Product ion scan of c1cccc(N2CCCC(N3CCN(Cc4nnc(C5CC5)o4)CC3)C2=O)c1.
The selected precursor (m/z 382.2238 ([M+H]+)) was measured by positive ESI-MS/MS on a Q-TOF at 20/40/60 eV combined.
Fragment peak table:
strong (>30%): 98.084 [C5H10N2+] 215.119 [C13H15N2O+] 272.176 [C16H22N3O+] 382.225 [C21H28N5O2+]
medium (5-30%): 83.061 [C4H7N2+] 97.076 [C5H9N2+] 146.097 [C10H12N+] 187.123 [C12H15N2+] 200.108 [C13H14NO+] 229.134 [C14H17N2O+]
weak (<5%): 82.065 [C5H8N+] 106.065 [C7H8N+] 125.108 [C7H13N2+] 144.078 172.108 188.121 [C11H14N3+]
